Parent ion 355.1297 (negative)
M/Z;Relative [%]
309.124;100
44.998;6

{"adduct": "[M+HCOO]-", "candidate_formulas": "C10H19F5N2O3 (-0.3 ppm), C18H18N2O3 (-0.8 ppm), C10H20ClFN6O2 (-1.7 ppm), C12H19N6O2P (+2.5 ppm); 21 CHNOPSFCl formulas within 5 ppm", "formula": "C18H18N2O3", "precursor_ion": "C19H19N2O5-", "neutral_losses": "CH2O2 (formic acid from the adduct) to 309.124", "smiles": "CC(=O)Nc1ccc(C(=O)NCC2COc3ccccc32)cc1", "instrument": "Orbitrap ID-X", "collision_energy": "NCE 15"}
